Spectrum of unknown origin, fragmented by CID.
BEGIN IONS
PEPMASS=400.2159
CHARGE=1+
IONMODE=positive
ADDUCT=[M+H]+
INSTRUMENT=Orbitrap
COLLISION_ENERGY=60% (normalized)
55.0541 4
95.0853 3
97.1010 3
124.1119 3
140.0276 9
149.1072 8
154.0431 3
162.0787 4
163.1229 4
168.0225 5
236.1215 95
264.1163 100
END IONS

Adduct [M+H]+ -> M = 400.2159 - 1.0073 = 399.2086 Da
Accurate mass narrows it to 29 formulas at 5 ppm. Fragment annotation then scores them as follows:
C20H31ClFN3O2 -0.7 ppm, 98%
C21H29N5OS -1.6 ppm, 100%
C18H30FN5O2S -4.5 ppm, 100%
Coverage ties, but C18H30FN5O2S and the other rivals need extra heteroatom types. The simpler C21H29N5OS is right (-1.6 ppm; RDBE 10).
Explained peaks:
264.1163 C13H18N3OS+, loss of C8H12N2
236.1215 C12H18N3S+, loss of C9H12N2O
168.0225 C6H6N3OS+, loss of C15H24N2
162.0787 C9H10N2O+, loss of C12H20N3S
149.1072 C9H13N2+, loss of C12H17N3OS
140.0276 C5H6N3S+, loss of C16H24N2O
55.0541 C4H7+, loss of C17H23N5OS
Putative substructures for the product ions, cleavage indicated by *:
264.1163 *C(=O)CSc1cc(N2CCCCC2CC)ncn1
236.1215 *CSc1cc(N2CCCCC2CC)ncn1
168.0225 *NC(=O)CSc1cc(*)ncn1
162.0787 *C(=O)Nc1ccc(N(C)C)cc1
The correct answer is N-[4-(DIMETHYLAMINO)PHENYL]-2-{[6-(2-ETHYLPIPERIDIN-1-YL)PYRIMIDIN-4-YL]SULFANYL}ACETAMIDE, C21H29N5OS, SMILES CCC1CCCCN1c1cc(SCC(=O)Nc2ccc(N(C)C)cc2)ncn1.
Isomeric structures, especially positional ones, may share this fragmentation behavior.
